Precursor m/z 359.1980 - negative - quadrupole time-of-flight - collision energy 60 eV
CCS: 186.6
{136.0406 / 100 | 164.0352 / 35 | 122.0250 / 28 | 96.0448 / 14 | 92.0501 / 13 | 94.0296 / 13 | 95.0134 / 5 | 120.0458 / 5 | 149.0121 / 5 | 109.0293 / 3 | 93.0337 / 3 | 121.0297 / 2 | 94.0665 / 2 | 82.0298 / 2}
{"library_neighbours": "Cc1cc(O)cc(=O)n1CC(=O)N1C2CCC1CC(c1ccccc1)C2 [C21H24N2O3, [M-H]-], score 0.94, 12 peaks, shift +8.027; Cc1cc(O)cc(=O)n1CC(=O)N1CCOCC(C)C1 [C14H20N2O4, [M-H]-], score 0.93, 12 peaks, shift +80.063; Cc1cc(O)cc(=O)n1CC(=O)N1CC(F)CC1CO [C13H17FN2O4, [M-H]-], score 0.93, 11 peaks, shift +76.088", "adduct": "[M-H]-", "formula": "C20H28N2O4", "fragments": "164.0352 C8H6NO3-, 136.0406 C7H6NO2-, 122.0250 C6H4NO2-, 120.0458 C7H6NO-, 96.0448 C5H6NO-, 95.0134 C5H3O2-, 94.0296 C5H4NO-, 92.0501 C6H6N-", "smiles": "c1c(O)cc(=O)n(CC(=O)N2CC(C)(C)OC3(CC4CCC3C4)C2)c1C"}
